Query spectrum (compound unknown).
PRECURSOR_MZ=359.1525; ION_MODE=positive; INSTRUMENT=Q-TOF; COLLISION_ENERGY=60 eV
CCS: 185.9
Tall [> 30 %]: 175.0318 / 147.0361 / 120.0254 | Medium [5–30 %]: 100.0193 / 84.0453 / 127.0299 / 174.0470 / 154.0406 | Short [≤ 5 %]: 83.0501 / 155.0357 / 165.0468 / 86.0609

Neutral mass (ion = [M+H]+): 359.1525 - 1.0073 = 358.1452 Da.
Mass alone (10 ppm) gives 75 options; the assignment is C18H19FN4O3, error +3.1 ppm, RDBE 11.
Peak-by-peak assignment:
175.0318 C9H4FN2O+, loss of C9H16N2O2
174.0470 C9H5FN3+, loss of C9H15NO3
147.0361 C8H4FN2+, loss of C10H16N2O3
84.0453 C4H6NO+, loss of C14H14FN3O2
83.0501 C5H7O+, loss of C13H13FN4O2
Substructures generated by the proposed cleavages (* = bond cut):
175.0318 *C(=O)c1cc2nccnc2cc1F
147.0361 *c1cc2nccnc2cc1F
84.0453 *C1CCN(*)C1=O
83.0501 *C1CCOCC1
So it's O=C(NC1CCN(C2CCOCC2)C1=O)c1cc2nccnc2cc1F, which fits C18H19FN4O3.
